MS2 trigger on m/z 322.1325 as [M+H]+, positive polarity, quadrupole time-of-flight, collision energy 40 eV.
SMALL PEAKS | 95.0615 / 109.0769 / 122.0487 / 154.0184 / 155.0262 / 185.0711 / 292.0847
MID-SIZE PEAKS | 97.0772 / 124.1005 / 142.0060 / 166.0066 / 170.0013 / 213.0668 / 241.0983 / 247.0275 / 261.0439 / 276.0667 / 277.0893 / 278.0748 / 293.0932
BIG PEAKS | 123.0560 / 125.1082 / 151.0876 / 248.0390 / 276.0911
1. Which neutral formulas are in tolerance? C16H20ClN3O2 (+2.6 ppm), C17H15N5O2 (+8.2 ppm), C13H20FNO7 (+8.9 ppm); 45 CHNOPSFCl formulas within 10 ppm
2. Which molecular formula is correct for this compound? C16H20ClN3O2
3. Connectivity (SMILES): CCOc1c(Cl)cccc1NC(=O)c1c(C)nn(CC)c1C
